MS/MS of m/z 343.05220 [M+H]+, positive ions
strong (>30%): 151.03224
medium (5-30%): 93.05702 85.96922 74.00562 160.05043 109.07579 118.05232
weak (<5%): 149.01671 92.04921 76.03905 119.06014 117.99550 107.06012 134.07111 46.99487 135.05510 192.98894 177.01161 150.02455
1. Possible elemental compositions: C12H14N4O4S2 (-2.1 ppm), C10H8F2N8O2S (-2.9 ppm), C10H5F3N8O3 (+3.7 ppm); 69 CHNOPSFCl formulas within 5 ppm
2. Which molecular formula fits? C12H14N4O4S2
3. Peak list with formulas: 160.05043 C8H6N3O+; 151.03224 C7H7N2S+; 149.01671 C7H5N2S+; 109.07579 C6H9N2+; 93.05702 C6H7N+; 92.04921 C6H6N+; 85.96922 C2NOS+; 74.00562 C2H4NS+
4. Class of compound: Benzene and substituted derivatives
5. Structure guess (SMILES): COC(=O)N=C(S)Nc1ccccc1NC(S)=NC(=O)OC
6. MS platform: Orbitrap ID-X
7. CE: NCE 60%
